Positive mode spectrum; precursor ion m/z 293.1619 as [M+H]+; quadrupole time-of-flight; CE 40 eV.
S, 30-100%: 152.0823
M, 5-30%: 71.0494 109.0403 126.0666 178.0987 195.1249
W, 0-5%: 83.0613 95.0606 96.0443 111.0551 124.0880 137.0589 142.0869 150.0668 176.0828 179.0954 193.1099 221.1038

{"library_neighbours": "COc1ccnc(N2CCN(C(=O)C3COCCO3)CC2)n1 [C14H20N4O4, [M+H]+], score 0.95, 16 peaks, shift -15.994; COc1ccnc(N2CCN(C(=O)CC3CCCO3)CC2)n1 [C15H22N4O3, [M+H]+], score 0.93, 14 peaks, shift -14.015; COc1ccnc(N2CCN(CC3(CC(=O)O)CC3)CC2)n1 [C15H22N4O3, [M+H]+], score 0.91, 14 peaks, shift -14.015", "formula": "C14H20N4O3", "precursor_ion": "C14H21N4O3+", "fragments": "195.1249 C9H15N4O+; 178.0987 C9H12N3O+; 152.0823 C7H10N3O+; 142.0869 C7H12NO2+; 126.0666 C5H8N3O+; 109.0403 C5H5N2O+; 71.0494 C4H7O+", "smiles": "COc1ccnc(N2CCN(C(=O)C3CCCO3)CC2)n1"}
